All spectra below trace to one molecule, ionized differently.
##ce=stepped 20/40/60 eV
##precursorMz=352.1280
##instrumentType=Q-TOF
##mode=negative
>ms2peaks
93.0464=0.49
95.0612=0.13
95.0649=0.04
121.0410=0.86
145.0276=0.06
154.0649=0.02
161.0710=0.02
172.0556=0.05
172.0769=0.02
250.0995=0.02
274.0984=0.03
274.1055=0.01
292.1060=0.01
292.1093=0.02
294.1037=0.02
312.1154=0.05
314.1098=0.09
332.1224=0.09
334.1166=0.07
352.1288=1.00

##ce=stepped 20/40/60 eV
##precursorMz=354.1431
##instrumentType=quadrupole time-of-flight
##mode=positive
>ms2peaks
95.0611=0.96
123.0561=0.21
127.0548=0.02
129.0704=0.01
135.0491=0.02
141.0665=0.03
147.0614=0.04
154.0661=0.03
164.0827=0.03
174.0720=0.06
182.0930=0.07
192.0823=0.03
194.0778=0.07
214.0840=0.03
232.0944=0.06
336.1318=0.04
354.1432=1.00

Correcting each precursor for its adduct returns 353.1353 from 352.1280 as [M-H]-; 353.1358 from 354.1431 as [M+H]+.
Identify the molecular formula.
C17H18F3N3O2
Can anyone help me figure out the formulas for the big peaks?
from the [M-H]- precursor, 332.1224 C17H16F2N3O2-, 314.1098 C17H14F2N3O-, 121.0410 C6H5N2O-, 95.0612 C5H7N2-, 93.0464 C5H5N2-
Name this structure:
1-{4-hydroxy-2-[2-(trifluoromethyl)phenyl]pyrrolidin-1-yl}-2-(5-methyl-1H-imidazol-4-yl)ethan-1-one
Give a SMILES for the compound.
c1(C(F)(F)F)ccccc1C1CC(O)CN1C(=O)Cc1nc[nH]c1C
